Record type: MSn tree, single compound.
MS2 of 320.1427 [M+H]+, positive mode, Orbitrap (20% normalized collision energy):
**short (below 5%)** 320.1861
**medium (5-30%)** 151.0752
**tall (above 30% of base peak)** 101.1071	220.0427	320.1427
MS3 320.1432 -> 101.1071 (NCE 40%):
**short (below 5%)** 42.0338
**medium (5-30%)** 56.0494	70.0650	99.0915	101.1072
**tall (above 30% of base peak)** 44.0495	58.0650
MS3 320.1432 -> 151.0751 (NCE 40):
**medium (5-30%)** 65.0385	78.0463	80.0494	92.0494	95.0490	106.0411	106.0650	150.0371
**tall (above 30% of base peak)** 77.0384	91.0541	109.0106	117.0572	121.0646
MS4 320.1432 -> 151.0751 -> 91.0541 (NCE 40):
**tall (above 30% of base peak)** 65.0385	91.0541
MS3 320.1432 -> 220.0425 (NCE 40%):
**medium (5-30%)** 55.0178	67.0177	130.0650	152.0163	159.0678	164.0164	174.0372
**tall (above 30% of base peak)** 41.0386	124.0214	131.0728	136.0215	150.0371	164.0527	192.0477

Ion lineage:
C16H22N3O2S+ -(C11H9NO2S)-> C5H13N2+
C16H22N3O2S+ -(C7H11N3S)-> C9H11O2+ -(C2H4O2)-> C7H7+
C16H22N3O2S+ -(C5H12N2)-> C11H10NO2S+
Formula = C16H21N3O2S
Name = 3-[2-(4-methyl-1-piperazinyl)-2-oxoethyl]-2,3-dihydro-1,5-benzothiazepin-4(5H)-one
Smiles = CN1CCN(C(=O)CC2CSc3ccccc3NC2=O)CC1
